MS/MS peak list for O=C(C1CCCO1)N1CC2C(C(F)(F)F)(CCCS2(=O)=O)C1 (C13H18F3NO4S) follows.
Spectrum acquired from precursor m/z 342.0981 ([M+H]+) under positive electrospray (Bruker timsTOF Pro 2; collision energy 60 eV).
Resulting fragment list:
- 68.0494:22 C4H6N+
- 71.0496:1000 C4H7O+
- 77.0386:20
- 80.0494:21 C5H6N+
- 91.0548:71
- 99.0612:32
- 109.0444:28
- 110.0968:157 C7H12N+
- 111.0601:42
- 116.0306:38 C5H4F2N+
- 118.0649:26 C8H8N+
- 136.0371:205 C5H5F3N+
- 215.0351:266 C7H10F3O2S+
- 244.0622:555 C8H13F3NO2S+
CCS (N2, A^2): 165.2
